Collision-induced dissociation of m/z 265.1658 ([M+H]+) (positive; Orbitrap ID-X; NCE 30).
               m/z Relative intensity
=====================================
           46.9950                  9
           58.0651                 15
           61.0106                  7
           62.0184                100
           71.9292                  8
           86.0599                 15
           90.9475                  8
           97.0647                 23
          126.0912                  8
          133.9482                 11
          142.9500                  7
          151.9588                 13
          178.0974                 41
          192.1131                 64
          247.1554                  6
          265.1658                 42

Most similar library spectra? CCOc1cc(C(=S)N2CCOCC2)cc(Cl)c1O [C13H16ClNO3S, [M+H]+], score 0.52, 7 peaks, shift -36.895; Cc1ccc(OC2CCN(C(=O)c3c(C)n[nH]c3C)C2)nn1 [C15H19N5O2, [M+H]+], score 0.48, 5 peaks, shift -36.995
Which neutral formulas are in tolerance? C13H20N4O2 (-0.4 ppm), C13H28OS2 (+1.4 ppm), C8H21ClN8 (+2.9 ppm), C10H21FN4O3 (-4.7 ppm); 5 CHNOPSFCl formulas within 5 ppm
MolecularFormula: C13H20N4O2
Putative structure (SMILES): CN(C)C(=O)Cn1cc(NC(=O)C2CC2(C)C)cn1
